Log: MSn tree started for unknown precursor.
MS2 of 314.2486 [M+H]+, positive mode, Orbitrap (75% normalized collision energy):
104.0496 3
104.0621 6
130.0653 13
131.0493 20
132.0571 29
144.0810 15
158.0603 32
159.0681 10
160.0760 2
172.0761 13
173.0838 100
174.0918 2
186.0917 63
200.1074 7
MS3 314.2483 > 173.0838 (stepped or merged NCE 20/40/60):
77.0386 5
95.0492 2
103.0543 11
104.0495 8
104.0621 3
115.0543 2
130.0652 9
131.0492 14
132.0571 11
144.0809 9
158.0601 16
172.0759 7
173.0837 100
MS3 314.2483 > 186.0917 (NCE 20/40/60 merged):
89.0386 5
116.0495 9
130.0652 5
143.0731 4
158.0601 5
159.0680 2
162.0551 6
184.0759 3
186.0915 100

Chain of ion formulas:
C21H32NO+ -(C10H21)-> C11H11NO+
C21H32NO+ -(C9H20)-> C12H12NO+
What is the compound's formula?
C21H31NO
Give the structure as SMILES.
C(CCCCCCC)CCCc1cc(=O)c2ccccc2n1C
What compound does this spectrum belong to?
1-Methyl-2-undecylquinolin-4(1H)-one
